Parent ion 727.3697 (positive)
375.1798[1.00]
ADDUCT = [2M+Na]+
FORMULA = C20H24N4O2
PRECURSOR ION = C40H48N8NaO4+
FRAGMENTS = 375.1798 C20H24N4NaO2+
INSTRUMENT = Bruker timsTOF Pro 2
COLLISION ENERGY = 40 eV
CCS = 282.9
